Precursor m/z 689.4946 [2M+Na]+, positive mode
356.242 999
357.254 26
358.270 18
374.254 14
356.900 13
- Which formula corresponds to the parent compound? C18H31N5O
- Determine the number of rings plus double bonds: 6
- Instrument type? Bruker timsTOF Pro 2
- CE: 20 eV
- CCS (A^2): 284.7
